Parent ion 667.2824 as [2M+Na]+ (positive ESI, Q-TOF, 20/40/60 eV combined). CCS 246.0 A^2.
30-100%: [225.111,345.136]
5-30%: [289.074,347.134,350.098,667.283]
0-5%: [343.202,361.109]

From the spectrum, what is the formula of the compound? C15H22N4O2S
Proposed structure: O=S(=O)(c1ccc(N(C)CCn2cccn2)cn1)C(C)(C)C
Which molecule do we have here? N-methyl-6-(2-methylpropane-2-sulfonyl)-N-[2-(1H-pyrazol-1-yl)ethyl]pyridin-3-amine
